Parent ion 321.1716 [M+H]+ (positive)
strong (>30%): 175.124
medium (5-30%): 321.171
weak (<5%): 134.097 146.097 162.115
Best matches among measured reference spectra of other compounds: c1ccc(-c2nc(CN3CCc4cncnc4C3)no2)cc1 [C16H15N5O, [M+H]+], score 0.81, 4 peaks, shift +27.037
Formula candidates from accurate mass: C19H20N4O (+1.9 ppm), C11H21F5N4O (+2.4 ppm), C18H25ClN2O (-3.8 ppm), C14H20F4N4 (+6.0 ppm); 30 CHNOPSFCl formulas within 10 ppm
Neutral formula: C19H20N4O
Can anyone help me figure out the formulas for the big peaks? 175.124 C11H15N2+; 146.097 C10H12N+
Which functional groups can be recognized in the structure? tertiary amine, aniline nitrogen, benzene ring
What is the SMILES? CN1CCN(Cc2nnc(-c3ccccc3)o2)Cc2ccccc21
Annotated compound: 1-methyl-4-[(5-phenyl-1,3,4-oxadiazol-2-yl)methyl]-2,3,4,5-tetrahydro-1H-1,4-benzodiazepine
MS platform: Bruker timsTOF Pro 2
CE: 20 eV
CCS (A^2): 177.6
